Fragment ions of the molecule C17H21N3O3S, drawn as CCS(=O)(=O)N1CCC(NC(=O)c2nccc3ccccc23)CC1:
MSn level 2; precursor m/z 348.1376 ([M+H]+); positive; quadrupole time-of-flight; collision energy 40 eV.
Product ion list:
84.0816 34 [C5H10N+]
112.1124 5
122.0276 19 [C3H8NO2S+]
128.0501 100 [C9H6N+]
146.0607 5
155.0612 3 [C10H7N2+]
156.0453 7 [C10H6NO+]
176.0748 11 [C7H14NO2S+]
